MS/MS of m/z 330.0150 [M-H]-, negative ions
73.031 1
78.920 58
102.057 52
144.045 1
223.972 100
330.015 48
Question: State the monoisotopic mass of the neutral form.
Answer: 331.0219
Question: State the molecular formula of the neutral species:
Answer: C13H15BrFNO3
Question: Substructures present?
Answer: carboxylic acid, amide, benzene ring, aryl fluoride, aryl bromide
Question: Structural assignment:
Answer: CC(CNC(=O)CCc1ccc(Br)cc1F)C(=O)O
Question: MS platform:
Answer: Bruker timsTOF Pro 2
Question: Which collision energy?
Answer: stepped 20/40/60 eV
Question: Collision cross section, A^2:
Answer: 167.8
